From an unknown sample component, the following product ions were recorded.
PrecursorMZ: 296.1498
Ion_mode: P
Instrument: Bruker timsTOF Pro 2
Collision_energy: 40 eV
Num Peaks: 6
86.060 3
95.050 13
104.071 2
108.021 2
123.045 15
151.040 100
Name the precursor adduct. [M+H]+. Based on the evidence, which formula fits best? C15H21NO5. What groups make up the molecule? ester; amide; phenol; methoxy; benzene ring. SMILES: COc1ccc(O)c(C(=O)NCC(C)C(=O)OC(C)C)c1.
